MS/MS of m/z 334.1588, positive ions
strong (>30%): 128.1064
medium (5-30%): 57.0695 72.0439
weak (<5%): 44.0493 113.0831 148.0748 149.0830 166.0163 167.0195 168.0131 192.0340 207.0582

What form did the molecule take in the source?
[M+H]+
Neutral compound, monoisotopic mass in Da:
333.1511
Give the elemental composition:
C17H23N3O2S
Assign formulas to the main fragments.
207.0582 C10H11N2OS+; 128.1064 C7H14NO+; 72.0439 C3H6NO+; 57.0695 C4H9+; 44.0493 C2H6N+
Informative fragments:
57.0695 = butyl cation
Q: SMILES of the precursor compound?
COc1ccc(-c2cnc(SCCNC(=O)C(C)(C)C)[nH]2)cc1
Chemical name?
N-(2-((5-(4-methoxyphenyl)-1H-imidazol-2-yl)thio)ethyl)pivalamide
Which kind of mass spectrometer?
Orbitrap ID-X
Which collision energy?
NCE 60
